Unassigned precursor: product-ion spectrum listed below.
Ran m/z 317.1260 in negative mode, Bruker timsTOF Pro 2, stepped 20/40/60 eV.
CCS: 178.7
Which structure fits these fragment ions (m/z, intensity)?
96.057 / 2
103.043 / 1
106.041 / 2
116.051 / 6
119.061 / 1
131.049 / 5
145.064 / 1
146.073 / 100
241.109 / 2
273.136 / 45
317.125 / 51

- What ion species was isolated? [M-H]-
- Proposed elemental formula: C15H18N4O4
- Best-matching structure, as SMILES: COC1(C(=O)O)CCN(C(=O)c2cnc3cc(C)nn3c2C)C1
- Name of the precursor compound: 1-{2,7-dimethylpyrazolo[1,5-a]pyrimidine-6-carbonyl}-3-methoxypyrrolidine-3-carboxylic acid
